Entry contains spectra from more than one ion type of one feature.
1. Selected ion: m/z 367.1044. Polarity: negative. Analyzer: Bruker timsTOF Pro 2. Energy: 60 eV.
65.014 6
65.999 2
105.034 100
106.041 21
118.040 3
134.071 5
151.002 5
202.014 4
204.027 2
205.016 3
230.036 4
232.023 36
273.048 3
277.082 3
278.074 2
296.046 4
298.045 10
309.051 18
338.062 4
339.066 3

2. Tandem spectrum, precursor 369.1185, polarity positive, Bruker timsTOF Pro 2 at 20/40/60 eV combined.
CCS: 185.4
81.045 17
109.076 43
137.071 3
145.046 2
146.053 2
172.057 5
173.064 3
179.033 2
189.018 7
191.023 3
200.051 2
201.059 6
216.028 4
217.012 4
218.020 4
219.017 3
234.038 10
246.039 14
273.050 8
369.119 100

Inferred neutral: 368.1117 from 367.1044 as [M-H]-; 368.1112 from 369.1185 as [M+H]+
FORMULA: C19H17FN4OS
FRAGMENTS: from the [M-H]- precursor, 338.062 C17H11FN4OS-, 65.014 C3HN2-
NAME: 2-[(1-ethyl-1H-pyrazol-3-yl)methyl]-5-(4-fluorophenyl)-6-methyl-3H,4H-thieno[2,3-d]pyrimidin-4-one
SMILES: CCn1ccc(Cc2nc3sc(C)c(-c4ccc(F)cc4)c3c(=O)[nH]2)n1
